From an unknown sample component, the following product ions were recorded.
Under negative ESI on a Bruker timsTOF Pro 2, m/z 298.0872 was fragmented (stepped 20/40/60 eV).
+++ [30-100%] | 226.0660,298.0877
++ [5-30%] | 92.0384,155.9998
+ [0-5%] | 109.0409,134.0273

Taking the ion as [M-H]-, the neutral mass is 298.0872 + 1.0073 = 299.0945 Da.
formula_candidates=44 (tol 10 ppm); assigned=C12H17N3O4S; error=+1.7 ppm; rdbe=6
What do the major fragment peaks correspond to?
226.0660 C9H12N3O2S-, loss of C3H4O2
155.9998 C5H4N2O2S-, loss of C7H12NO2
134.0273 C4H8NO2S-, loss of C8H8N2O2
92.0384 C5H4N2-, loss of C7H12NO4S
Annotated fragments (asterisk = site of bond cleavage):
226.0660 *Nc1cc(S(=O)(=O)N2CCCC2)ccn1
155.9998 *Nc1cc(S(*)(=O)=O)ccn1
134.0273 *S(=O)(=O)N1CCCC1
92.0384 *Nc1cc(*)ccn1
The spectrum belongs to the C12H17N3O4S compound O=C(O)CCNc1cc(S(=O)(=O)N2CCCC2)ccn1.
